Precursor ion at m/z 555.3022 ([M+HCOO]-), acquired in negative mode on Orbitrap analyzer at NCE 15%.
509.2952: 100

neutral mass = 510.3040
formula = C24H46O11
class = Fatty acyl glycosides
groups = alcohol; glycoside; long alkyl chain
smiles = C(C)CCCCCCCCCCOC1OC(CO)C(OC2OC(CO)C(O)C(O)C2O)C(O)C1O
